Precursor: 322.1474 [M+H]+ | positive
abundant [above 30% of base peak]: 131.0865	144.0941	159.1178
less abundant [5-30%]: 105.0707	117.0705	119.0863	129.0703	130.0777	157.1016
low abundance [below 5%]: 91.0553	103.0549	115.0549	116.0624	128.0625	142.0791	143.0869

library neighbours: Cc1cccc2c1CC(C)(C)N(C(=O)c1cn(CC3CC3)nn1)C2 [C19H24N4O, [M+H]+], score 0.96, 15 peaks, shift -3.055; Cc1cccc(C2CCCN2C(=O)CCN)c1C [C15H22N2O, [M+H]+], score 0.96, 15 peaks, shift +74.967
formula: C17H23NO3S
precursor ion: C17H24NO3S+
groups: amide; sulfone; benzene ring
smiles: Cc1cccc2c1CC(C)(C)N(C(=O)CS(=O)(=O)C1CC1)C2
instrument: Bruker timsTOF Pro 2
collision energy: 40 eV
ccs: 173.6
